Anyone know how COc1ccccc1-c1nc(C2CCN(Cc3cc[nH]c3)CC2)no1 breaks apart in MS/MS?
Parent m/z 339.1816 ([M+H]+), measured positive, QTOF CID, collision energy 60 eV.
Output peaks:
       mass/charge relative abundance                Ion
           77.0392               40.6              C6H5+
           78.0345                2.8             C5H4N+
           79.0548                4.9              C6H7+
           80.0501               73.6             C5H6N+
           82.0660                2.2             C5H8N+
           92.0262               10.7
          105.0342                3.6             C7H5O+
          120.0212                4.8
          127.0866                2.3
          135.0443              100.0
Ion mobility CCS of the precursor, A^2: 179.2
